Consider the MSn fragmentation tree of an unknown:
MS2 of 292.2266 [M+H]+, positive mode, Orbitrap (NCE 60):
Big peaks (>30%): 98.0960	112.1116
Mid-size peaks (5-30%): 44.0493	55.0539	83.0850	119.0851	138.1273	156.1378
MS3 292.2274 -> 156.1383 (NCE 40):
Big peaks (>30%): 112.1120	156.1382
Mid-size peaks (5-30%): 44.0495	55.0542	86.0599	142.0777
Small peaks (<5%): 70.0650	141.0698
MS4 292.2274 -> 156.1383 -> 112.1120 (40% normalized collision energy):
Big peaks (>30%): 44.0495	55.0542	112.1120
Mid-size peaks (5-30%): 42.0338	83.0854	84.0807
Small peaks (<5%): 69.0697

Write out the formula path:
C18H30NO2+ -(C9H12O)-> C9H18NO+ -(C2H4O)-> C7H14N+
Neutral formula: C18H29NO2. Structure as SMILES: Cc1cc(C)c(C)c(OCC(O)CN2CCCCC2C)c1.
